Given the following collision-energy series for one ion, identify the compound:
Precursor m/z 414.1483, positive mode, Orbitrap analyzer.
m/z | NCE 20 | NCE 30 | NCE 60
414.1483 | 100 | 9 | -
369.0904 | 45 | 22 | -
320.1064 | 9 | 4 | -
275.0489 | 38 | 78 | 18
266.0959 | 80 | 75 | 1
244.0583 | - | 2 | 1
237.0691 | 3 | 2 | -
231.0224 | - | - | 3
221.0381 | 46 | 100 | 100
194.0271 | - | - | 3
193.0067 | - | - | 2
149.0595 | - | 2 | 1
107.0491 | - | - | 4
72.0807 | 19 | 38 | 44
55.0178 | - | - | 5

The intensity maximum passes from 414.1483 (C21H24N3O4S+) at low energy to 221.0381 (C10H9N2O2S+) at high energy.
Precursor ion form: [M+H]+
Top-ranked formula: C21H23N3O4S
Compound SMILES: CN(C)CCN(C(=O)CCOc1ccccc1)c1nc2cc3c(cc2s1)OCO3
